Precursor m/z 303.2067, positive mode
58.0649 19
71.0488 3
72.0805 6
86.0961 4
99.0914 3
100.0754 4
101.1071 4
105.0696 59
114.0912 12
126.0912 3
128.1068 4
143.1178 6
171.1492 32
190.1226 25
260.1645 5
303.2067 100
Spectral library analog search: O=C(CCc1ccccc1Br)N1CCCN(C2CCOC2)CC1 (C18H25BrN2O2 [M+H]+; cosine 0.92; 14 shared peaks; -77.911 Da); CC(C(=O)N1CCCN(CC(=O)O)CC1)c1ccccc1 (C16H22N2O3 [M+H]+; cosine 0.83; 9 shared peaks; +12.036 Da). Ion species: [M+H]+. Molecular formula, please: C18H26N2O2. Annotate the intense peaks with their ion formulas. 190.1226 C12H16NO+; 171.1492 C9H19N2O+; 105.0696 C8H9+. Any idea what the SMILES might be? C1CCN(C(=O)Cc2cccc(C)c2)CCN1C1CCOC1. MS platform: Orbitrap ID-X. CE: stepped or merged NCE 20/30/45/60.
